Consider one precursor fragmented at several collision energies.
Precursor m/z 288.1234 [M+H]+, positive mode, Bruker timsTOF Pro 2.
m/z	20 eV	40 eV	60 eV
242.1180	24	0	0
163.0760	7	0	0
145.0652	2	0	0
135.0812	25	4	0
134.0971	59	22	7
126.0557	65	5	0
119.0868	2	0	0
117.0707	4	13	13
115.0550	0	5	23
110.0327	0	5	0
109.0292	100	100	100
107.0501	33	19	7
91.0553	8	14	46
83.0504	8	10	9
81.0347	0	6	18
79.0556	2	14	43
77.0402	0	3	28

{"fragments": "242.1180 C15H16NO2+, 135.0812 C9H11O+, 134.0971 C9H12N+, 126.0557 C6H8NO2+, 117.0707 C9H9+, 115.0550 C9H7+, 109.0292 C6H5O2+, 107.0501 C7H7O+", "formula": "C16H17NO4", "smiles": "CCC(NC(=O)c1coc(C)c1)(C(=O)O)c1ccccc1"}
